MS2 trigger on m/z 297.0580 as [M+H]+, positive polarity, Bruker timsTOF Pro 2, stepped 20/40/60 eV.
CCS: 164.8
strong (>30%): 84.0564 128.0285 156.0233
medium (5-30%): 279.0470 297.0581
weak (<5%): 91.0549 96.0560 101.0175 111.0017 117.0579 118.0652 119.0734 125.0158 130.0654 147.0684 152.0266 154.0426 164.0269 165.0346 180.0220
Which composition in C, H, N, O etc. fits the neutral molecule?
C12H13ClN4OS
Canonical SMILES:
Cc1ccc(Cl)cc1NC(=O)CSc1ncnn1C
